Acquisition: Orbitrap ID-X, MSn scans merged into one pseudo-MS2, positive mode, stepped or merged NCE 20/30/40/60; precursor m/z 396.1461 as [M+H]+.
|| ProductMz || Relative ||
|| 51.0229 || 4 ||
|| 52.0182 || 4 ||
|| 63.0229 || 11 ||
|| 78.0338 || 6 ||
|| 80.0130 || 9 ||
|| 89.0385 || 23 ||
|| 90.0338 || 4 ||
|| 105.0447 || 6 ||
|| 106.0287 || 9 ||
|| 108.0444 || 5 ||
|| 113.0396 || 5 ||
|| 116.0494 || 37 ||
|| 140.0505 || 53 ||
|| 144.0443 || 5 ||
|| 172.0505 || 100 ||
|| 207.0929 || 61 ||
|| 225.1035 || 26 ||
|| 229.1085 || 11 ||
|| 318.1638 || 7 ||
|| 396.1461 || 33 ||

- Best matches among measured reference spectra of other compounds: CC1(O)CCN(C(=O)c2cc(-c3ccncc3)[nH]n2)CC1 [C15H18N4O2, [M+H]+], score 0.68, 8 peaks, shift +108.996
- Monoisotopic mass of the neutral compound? 395.1394
- Possible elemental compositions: C20H26FNO2S2 (-0.2 ppm), C18H20F3N5S (-0.8 ppm), C20H18FN5O3 (-1.4 ppm), C22H22ClN3O2 (-3.1 ppm); 64 CHNOPSFCl formulas within 5 ppm
- Predicted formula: C20H18FN5O3
- Label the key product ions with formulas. 225.1035 C11H14FN2O2+, 207.0929 C11H12FN2O+, 172.0505 C9H6N3O+, 140.0505 C7H7FNO+, 116.0494 C8H6N+
- In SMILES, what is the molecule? COc1ccc(C2=NOC(CNC(=O)c3cn[nH]c3-c3ccncc3)C2)cc1F
